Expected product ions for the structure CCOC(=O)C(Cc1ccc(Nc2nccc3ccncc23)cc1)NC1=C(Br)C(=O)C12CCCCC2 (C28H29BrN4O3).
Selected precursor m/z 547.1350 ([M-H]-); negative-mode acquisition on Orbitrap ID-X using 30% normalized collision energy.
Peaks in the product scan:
ms2 = {78.9185: (100, "Br-"), 206.0815: 7, 393.1711: (3, "C25H21N4O-")}
